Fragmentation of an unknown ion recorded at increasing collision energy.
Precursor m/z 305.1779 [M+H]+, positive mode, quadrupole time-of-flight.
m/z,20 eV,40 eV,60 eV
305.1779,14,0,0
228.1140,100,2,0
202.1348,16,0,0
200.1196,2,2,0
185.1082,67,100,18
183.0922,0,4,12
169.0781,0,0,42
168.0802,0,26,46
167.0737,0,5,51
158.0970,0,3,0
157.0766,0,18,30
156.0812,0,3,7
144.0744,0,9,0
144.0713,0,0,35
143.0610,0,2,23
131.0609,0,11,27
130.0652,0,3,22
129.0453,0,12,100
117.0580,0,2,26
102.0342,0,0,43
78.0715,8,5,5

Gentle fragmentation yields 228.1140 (C13H14N3O+) as the main ion, while stronger fragmentation makes 129.0453 (C5H6FN2O+) the main ion.
Question: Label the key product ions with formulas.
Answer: 228.1140 C13H14N3O+, 202.1348 C9H17FN3O+, 185.1082 C9H14FN2O+, 183.0922 C12H11N2+, 169.0781 C8H10FN2O+, 168.0802 C12H10N+, 157.0766 C10H9N2+, 144.0713 C6H9FN2O+
Question: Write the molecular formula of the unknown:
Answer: C16H21FN4O
Question: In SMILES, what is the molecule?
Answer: C1CCN(c2ccccc2C#N)CC1NC(=O)NCCCF
Question: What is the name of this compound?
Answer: 1-[1-(2-cyanophenyl)piperidin-3-yl]-3-(3-fluoropropyl)urea
